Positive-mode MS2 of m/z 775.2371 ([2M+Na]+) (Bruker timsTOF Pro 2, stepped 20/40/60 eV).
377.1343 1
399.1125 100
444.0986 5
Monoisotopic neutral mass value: 376.1235. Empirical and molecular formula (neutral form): C19H18F2N2O4. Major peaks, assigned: 399.1125 C19H18F2N2NaO4+.
